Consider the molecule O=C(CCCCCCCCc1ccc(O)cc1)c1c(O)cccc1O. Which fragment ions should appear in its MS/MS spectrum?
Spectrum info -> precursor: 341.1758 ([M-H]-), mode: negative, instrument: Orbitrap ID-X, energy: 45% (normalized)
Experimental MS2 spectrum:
[109.030]=100 [229.160]=4
[231.140]=8 [249.150]=13
[273.151]=7 [341.177]=18
